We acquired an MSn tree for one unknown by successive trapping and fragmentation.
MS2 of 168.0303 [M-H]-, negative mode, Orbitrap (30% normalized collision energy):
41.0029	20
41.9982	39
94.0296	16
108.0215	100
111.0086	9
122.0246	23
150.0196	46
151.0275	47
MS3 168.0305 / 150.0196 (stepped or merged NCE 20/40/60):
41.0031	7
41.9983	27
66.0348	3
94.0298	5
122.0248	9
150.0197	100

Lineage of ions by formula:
C7H6NO4-, minus H2O gives C7H4NO3-
Q: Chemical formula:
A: C7H7NO4
Q: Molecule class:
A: Benzoic acids and derivatives
Q: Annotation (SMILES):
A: O=C(NO)c1ccc(O)c(O)c1
Q: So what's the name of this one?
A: Didox
